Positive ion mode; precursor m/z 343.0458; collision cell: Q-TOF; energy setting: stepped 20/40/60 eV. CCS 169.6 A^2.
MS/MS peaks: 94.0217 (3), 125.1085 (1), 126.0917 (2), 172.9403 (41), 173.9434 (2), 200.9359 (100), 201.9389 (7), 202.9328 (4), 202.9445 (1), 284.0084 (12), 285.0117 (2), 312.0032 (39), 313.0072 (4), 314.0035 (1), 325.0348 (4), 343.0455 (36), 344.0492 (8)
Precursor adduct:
[M+H]+
Monoisotopic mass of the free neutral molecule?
342.0379
What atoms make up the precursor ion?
C14H17BrFN2O2+
Assign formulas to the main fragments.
325.0348 C14H15BrFN2O+, 312.0032 C13H12BrFNO2+, 284.0084 C12H12BrFNO+, 200.9359 C7H3BrFO+, 172.9403 C6H3BrF+, 94.0217 C6H3F+
Peak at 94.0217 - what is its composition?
C6H3F+
What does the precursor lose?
H2O (water) to 325.0348; CH5N (methylamine) to 312.0032
Chemical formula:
C14H16BrFN2O2
Total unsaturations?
7
Which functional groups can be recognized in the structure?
amide, benzene ring, piperidine, aryl fluoride, aryl bromide
Compound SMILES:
CNC(=O)C1CCCN(C(=O)c2cc(F)cc(Br)c2)C1
